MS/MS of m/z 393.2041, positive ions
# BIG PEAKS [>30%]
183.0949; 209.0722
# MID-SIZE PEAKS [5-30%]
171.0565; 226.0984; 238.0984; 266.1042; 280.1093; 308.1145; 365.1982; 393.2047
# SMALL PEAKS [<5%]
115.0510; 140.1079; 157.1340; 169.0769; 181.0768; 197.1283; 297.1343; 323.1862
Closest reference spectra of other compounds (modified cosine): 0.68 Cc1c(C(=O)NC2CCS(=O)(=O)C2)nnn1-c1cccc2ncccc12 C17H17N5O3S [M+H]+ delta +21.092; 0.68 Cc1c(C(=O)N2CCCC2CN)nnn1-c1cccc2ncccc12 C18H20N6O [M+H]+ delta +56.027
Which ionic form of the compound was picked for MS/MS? [M+H]+
Candidate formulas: C21H24N6O2 (+1.9 ppm), C22H29FO5 (-7.8 ppm), C14H31ClF2N4O4 (-8.6 ppm); 85 CHNOPSFCl formulas within 10 ppm
Formula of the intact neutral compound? C21H24N6O2
Assign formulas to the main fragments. 308.1145 C16H14N5O2+; 266.1042 C14H12N5O+; 140.1079 C8H14NO+
Anyone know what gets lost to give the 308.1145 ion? C5H11N
What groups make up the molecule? amide, benzene ring, pyridine
Identify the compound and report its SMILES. Cc1c(C(=O)NCCC(=O)NC2CCCC2)nnn1-c1cccc2ncccc12
Name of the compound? N-cyclopentyl-3-{[5-methyl-1-(quinolin-5-yl)-1H-1,2,3-triazol-4-yl]formamido}propanamide
MS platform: Bruker timsTOF Pro 2
Which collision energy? 20 eV
CCS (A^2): 213.5
